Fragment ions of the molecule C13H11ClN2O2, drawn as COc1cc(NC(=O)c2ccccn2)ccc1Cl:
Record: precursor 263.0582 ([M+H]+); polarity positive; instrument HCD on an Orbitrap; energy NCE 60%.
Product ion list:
STRONG (30-100%):
96.0441
MEDIUM (5-30%):
78.0336 95.0489 125.9865
WEAK (0-5%):
51.0228 124.0390 129.0100 139.0054
